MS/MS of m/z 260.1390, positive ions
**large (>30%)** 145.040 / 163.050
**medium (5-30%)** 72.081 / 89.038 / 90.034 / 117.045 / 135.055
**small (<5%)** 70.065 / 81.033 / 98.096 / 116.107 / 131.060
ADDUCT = [M+H]+
NEUTRAL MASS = 259.1321
FORMULA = C14H17N3O2
SMILES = CC1CN(C(=O)c2n[nH]c3ccccc23)CCCO1
INSTRUMENT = Orbitrap ID-X
COLLISION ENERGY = 60% (normalized)
